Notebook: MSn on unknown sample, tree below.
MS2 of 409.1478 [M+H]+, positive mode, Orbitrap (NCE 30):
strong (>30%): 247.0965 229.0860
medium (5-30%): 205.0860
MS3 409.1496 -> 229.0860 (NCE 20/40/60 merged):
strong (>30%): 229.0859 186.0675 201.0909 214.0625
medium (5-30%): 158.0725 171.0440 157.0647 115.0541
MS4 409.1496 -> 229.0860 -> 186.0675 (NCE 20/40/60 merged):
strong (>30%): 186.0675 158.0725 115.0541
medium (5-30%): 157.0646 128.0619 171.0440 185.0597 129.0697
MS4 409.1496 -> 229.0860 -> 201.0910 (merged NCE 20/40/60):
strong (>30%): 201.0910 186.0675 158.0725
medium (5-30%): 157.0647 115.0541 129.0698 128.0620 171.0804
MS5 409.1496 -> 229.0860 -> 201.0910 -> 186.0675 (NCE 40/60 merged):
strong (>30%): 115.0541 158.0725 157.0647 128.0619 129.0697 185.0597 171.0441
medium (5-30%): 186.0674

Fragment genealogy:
C20H25O9+ -(C6H12O6)-> C14H13O3+ -(C2H3O)-> C12H10O2+
C20H25O9+ -(C6H12O6)-> C14H13O3+ -(CO)-> C13H13O2+ -(CH3)-> C12H10O2+
- Give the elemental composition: C20H24O9
- What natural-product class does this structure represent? Polyketides; Naphthalenes
- 2D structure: COc1cc(OC2OC(CO)C(O)C(O)C2O)cc2cc(C)c(C(C)=O)c(O)c12
- Structure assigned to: Tinnevellin glucoside
- Taxa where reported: Senna alexandrina
